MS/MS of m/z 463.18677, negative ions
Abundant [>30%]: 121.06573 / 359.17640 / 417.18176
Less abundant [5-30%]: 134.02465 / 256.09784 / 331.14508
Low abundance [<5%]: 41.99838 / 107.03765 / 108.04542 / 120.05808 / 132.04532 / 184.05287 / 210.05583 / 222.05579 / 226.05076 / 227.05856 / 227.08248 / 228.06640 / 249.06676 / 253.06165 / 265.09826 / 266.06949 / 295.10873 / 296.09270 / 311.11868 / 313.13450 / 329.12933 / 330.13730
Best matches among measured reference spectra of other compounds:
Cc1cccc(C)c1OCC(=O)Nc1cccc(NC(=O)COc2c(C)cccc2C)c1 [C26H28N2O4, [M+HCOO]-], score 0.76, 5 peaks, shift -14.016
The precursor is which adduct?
[M+HCOO]-
Exact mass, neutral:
418.1893
Top-ranked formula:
C25H26N2O4
Can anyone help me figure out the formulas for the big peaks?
417.18176 C25H25N2O4-; 359.17640 C23H23N2O2-; 331.14508 C21H19N2O2-; 134.02465 C7H4NO2-; 121.06573 C8H9O-
Rings/DBs:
14
Can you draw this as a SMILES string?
CCOc1ccccc1NC(=O)c1cccc(NC(=O)COc2c(C)cccc2C)c1
Instrument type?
Orbitrap ID-X, MSn scans merged into one pseudo-MS2
Which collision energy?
stepped or merged NCE 15/20/40/60
